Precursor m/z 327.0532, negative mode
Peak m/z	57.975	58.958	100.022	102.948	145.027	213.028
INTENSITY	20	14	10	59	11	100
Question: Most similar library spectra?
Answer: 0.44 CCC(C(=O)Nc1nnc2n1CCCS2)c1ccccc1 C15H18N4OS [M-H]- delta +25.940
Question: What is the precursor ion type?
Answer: [M-H]-
Question: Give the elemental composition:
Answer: C13H11F3N4OS
Question: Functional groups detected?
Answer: amide, thioether, benzene ring, trifluoromethyl
Question: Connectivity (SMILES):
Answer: c1c(C(=O)Nc2nnc3n2CCCS3)cccc1C(F)(F)F
Question: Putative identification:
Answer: N-{5H,6H,7H-[1,2,4]triazolo[3,4-b][1,3]thiazin-3-yl}-3-(trifluoromethyl)benzamide
Question: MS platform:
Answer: Orbitrap ID-X
Question: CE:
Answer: 60% (normalized)
